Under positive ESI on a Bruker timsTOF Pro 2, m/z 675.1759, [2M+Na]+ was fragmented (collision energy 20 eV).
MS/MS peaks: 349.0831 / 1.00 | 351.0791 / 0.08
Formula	C14H18N2O5S
